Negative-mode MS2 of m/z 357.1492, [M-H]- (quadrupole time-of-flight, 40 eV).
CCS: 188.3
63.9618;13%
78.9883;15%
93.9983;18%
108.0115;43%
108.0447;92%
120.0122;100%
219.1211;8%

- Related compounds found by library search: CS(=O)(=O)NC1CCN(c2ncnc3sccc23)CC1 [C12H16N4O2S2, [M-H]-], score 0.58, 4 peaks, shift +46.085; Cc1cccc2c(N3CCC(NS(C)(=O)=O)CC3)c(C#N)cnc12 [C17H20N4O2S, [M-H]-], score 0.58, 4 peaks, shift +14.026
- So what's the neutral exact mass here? 358.1562
- Candidate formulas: C16H26N2O5S (+0.7 ppm), C16H26F4O2S (-6.9 ppm), C18H24F2O5 (-7.5 ppm), C16H33Cl2O2P (-8.5 ppm); 74 CHNOPSFCl formulas within 10 ppm
- Predicted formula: C16H26N2O5S
- Any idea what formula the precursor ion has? C16H25N2O5S-
- Annotate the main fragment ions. 120.0122 C3H6NO2S-, 108.0447 C6H6NO-, 108.0115 C2H6NO2S-
- Molecular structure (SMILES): COC(=O)c1oc(CN2CCCCC2CCNS(C)(=O)=O)cc1C
